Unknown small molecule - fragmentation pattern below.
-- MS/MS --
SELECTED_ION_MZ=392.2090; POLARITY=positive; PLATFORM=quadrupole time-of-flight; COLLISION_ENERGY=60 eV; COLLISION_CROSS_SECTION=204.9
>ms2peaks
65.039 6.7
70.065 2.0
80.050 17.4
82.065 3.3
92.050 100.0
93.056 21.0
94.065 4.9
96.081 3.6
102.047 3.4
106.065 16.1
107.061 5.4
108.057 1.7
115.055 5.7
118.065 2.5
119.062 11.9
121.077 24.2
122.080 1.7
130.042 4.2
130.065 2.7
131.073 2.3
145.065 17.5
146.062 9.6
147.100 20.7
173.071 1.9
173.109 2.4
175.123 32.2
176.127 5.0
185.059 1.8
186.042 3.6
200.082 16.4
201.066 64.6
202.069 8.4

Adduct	[M+H]+
Formula	C22H25N5O2
Smiles	COc1cccc(-c2cc(C(=O)NC3CCN(Cc4ccncc4)CC3)[nH]n2)c1
Name	3-(3-methoxyphenyl)-N-{1-[(pyridin-4-yl)methyl]piperidin-4-yl}-1H-pyrazole-5-carboxamide
